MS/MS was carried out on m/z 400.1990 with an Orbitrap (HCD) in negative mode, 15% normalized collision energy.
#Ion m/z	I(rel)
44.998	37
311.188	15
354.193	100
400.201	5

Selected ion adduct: [M+HCOO]-
What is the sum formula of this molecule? C19H25N5O2
What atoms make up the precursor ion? C20H26N5O4-
Main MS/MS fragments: 354.193 C19H24N5O2-, 311.188 C18H23N4O-
Key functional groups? amide, urea, benzene ring, pyrrolidine, pyrazole
Identify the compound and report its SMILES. CC(C)(C)c1nn(-c2ccccc2)cc1C(=O)NC1CCN(C(N)=O)C1
